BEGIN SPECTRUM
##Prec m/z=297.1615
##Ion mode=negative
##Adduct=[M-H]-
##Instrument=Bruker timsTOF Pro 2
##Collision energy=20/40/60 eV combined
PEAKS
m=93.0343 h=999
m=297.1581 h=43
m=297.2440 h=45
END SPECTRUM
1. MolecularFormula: C18H22N2O2
2. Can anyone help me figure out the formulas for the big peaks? 93.0343 C6H5O-
3. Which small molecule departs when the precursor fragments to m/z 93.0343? C12H16N2O
4. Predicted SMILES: Cc1ccc(C(C)(C)NC(=O)CCOc2ccccc2)cn1
